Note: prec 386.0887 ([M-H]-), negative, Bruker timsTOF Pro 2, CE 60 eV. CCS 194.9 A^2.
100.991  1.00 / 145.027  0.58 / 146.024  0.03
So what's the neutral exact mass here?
387.0961
What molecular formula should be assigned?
C17H17ClF3N3O2
Unsaturation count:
9
In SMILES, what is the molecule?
O=C(NC1CC(Cn2cc(Cl)cn2)CC1O)c1ccccc1C(F)(F)F
